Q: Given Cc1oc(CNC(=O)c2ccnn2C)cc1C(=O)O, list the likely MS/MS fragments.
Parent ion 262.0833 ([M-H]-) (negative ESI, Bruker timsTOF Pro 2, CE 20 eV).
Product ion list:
- s [over 30%]: 136.041 / 218.093
- m [5 to 30%]: 108.045 / 161.060 / 162.067 / 174.104 / 176.060 / 190.100 / 203.069 / 262.083
- w [up to 5%]: 81.046 / 94.030 / 110.061 / 124.053 / 137.071 / 200.083
